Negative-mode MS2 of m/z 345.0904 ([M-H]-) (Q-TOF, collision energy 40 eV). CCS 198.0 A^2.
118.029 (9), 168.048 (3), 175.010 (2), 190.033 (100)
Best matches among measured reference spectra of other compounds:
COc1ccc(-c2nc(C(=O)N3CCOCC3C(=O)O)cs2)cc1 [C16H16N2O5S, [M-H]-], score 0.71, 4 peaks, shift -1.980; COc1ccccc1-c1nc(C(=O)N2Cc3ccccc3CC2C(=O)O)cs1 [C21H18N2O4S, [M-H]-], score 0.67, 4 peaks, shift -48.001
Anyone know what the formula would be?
C17H18N2O4S
Give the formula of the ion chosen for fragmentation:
C17H17N2O4S-
Molecular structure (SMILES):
COc1ccccc1-c1nc(C(=O)N2CCC(C)(C(=O)O)C2)cs1
